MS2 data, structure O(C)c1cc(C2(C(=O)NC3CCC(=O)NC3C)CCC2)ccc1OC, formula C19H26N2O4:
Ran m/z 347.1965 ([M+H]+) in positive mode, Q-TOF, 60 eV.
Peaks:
up to 5%:
105.0344 [C7H5O+]
5 to 30%:
91.0553 [C7H7+], 117.0701 [C9H9+], 119.0499 [C8H7O+], 120.0575 [C8H8O+], 121.0648 [C8H9O+], 132.0577 [C9H8O+], 133.0293, 133.0651 [C9H9O+], 145.0657 [C10H9O+], 148.0524 [C9H8O2+], 151.0761 [C9H11O2+], 159.0813 [C11H11O+], 160.0885 [C11H12O+], 161.0604 [C10H9O2+]
over 30%:
163.0761 [C10H11O2+]
Ion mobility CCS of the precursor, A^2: 178.1
